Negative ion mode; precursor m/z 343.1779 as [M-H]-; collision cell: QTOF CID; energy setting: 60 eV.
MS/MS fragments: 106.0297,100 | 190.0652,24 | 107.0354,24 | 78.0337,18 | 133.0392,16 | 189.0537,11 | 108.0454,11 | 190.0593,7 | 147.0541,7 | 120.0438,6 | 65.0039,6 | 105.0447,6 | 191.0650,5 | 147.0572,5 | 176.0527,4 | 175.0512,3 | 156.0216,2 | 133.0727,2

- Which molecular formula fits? C18H24N4O3
- SMILES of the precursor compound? Cc1cc(C(=O)NC(CC(N)=O)C2CCCCC2)c2c(C)noc2n1
- Annotated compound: 3-cyclohexyl-3-({3,6-dimethyl-[1,2]oxazolo[5,4-b]pyridin-4-yl}formamido)propanamide
